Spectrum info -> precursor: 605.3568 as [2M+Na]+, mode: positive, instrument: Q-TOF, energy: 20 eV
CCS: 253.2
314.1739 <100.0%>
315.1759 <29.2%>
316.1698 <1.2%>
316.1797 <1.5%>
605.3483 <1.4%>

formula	C17H25NO3
